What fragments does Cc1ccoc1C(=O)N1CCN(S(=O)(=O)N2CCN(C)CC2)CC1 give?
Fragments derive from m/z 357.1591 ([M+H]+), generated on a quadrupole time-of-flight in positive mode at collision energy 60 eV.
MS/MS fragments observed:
# S (30-100%)
99.0923	97.0766	109.0290	70.0653
# M (5-30%)
163.0542	72.0811	84.0684	83.0607
# W (0-5%)
82.0519	68.0498
CCS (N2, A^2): 171.9
